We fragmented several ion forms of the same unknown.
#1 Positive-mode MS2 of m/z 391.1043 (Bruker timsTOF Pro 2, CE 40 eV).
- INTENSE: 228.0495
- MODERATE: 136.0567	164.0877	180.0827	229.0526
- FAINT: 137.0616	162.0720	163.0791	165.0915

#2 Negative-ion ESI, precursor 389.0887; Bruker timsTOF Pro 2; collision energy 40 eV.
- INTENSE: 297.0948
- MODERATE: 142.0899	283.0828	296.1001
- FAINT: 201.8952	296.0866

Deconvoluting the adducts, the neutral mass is 390.0970 from 391.1043 as [M+H]+; 390.0960 from 389.0887 as [M-H]-.
- Suggest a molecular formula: C18H16F2N4O2S
- Note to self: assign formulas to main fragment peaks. from the [M+H]+ precursor, 228.0495 C10H11FNO2S+
- Any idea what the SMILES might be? c1c(F)ccc2ncnc(NCc3ccc(N4CCCS4(=O)=O)c(F)c3)c12
